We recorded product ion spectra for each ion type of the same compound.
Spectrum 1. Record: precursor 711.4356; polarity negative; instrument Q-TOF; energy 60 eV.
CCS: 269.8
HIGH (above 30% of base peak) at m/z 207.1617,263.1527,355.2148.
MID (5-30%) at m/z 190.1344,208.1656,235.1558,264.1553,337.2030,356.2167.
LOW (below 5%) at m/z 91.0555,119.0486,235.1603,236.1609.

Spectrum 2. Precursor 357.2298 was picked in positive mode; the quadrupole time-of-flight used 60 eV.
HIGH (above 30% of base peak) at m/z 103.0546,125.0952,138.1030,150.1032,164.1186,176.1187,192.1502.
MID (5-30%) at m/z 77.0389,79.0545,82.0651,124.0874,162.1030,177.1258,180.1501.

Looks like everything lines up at 356.2214 from 711.4356 as [2M-H]-; 356.2225 from 357.2298 as [M+H]+ neutral.
Question: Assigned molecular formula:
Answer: C20H28N4O2
Question: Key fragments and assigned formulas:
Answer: from the [2M-H]- precursor, 355.2148 C20H27N4O2-, 337.2030 C20H25N4O-, 263.1527 C13H19N4O2-, 235.1558 C12H19N4O-, 207.1617 C11H19N4-
Question: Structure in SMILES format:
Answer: CC(C)c1nc(CC2CCN(C(=O)C(O)Cc3ccccc3)CC2)n[nH]1
